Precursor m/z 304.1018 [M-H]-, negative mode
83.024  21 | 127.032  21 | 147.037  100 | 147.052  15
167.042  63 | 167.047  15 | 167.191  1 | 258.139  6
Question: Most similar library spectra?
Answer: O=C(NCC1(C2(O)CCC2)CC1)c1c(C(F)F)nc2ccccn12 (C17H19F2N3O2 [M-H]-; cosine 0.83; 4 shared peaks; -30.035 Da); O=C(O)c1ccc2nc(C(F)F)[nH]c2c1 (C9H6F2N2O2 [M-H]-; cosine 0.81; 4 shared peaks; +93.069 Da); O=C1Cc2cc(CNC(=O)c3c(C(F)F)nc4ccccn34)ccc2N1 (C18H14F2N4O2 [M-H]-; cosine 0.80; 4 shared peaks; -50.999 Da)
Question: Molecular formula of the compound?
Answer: C14H13F2N5O
Question: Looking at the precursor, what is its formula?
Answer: C14H12F2N5O-
Question: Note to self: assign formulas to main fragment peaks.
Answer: 167.042 C8H5F2N2-, 147.037 C8H4FN2-, 83.024 C3H3N2O-
Question: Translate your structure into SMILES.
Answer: N#CC1CNCC1NC(=O)c1c(C(F)F)nc2ccccn12
Question: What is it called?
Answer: N-(4-cyanopyrrolidin-3-yl)-2-(difluoromethyl)imidazo[1,2-a]pyridine-3-carboxamide
Question: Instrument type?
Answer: Bruker timsTOF Pro 2
Question: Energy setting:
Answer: 40 eV
Question: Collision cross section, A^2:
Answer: 173.9
